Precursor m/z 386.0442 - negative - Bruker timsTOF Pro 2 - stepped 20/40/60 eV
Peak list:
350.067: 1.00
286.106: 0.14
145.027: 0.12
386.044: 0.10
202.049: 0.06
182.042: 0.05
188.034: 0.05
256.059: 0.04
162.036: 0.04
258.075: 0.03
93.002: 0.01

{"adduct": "[M+Cl]-", "formula": "C14H16F3NO4S", "groups": "amide, sulfone, alcohol, benzene ring, trifluoromethyl", "smiles": "O=C(NCC1(O)CCS(=O)(=O)CC1)c1cccc(C(F)(F)F)c1", "name": "N-[(4-hydroxy-1,1-dioxo-1lambda6-thian-4-yl)methyl]-3-(trifluoromethyl)benzamide"}
